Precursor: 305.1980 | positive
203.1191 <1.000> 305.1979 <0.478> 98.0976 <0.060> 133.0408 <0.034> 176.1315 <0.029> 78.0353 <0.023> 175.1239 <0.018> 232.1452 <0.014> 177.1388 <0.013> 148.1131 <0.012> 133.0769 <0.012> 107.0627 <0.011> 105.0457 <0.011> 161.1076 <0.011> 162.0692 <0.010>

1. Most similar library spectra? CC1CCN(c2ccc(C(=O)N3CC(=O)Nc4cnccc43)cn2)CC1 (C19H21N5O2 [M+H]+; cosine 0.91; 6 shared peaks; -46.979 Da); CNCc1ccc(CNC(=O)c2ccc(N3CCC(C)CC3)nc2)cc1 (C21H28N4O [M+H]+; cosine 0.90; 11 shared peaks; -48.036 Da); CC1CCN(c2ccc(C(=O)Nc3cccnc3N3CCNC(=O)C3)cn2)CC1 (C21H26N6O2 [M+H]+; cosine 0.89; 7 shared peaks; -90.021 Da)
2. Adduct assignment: [M+H]+
3. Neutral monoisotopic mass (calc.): 304.1899
4. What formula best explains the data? C16H24N4O2
5. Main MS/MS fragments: 203.1191 C12H15N2O+; 133.0408 C7H5N2O+; 98.0976 C6H12N+
6. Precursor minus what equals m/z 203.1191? C4H10N2O
7. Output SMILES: CCN(CC(N)=O)C(=O)c1ccc(N2CCC(C)CC2)nc1
8. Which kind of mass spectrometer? Bruker timsTOF Pro 2
9. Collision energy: stepped 20/40/60 eV
10. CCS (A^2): 180.2
